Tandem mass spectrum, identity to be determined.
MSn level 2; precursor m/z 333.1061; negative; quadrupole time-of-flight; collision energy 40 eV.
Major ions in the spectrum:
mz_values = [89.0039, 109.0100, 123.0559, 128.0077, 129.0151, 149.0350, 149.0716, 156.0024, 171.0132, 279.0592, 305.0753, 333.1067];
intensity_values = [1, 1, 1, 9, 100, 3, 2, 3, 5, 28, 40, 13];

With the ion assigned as [M-H]-, the free molecule has mass 333.1061 + 1.0073 = 334.1134.
Of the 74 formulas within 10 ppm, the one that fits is C17H16F2N2O3 (+1.4 ppm, RDBE 10).
MS2 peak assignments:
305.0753 C15H11F2N2O3-, loss of ethylene (C2H4)
279.0592 C13H9F2N2O3-, loss of C4H6
171.0132 C7H3F2NO2-, loss of C10H12NO
128.0077 C6H2F2O-, loss of C11H13N2O2
Proposed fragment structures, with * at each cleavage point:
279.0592 *Oc1cc(CNC(=O)c2cc(F)c(O)c(F)c2)ccn1
171.0132 *NC(=O)c1cc(F)c(O)c(F)c1
128.0077 *c1cc(F)c(O)c(F)c1
Here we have N-[(2-cyclobutoxypyridin-4-yl)methyl]-3,5-difluoro-4-hydroxybenzamide, C17H16F2N2O3, whose SMILES is O=C(NCc1ccnc(OC2CCC2)c1)c1cc(F)c(O)c(F)c1.
